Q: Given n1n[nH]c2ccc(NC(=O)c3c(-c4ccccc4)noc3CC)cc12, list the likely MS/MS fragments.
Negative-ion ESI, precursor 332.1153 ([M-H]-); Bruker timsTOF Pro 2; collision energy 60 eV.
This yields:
mass <- c(88.0197, 90.0332, 115.0313, 117.0477, 132.0452, 141.0446, 143.0366, 159.0315)
intensity <- c(31, 15, 100, 17, 67, 19, 52, 49)
CCS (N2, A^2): 178.6
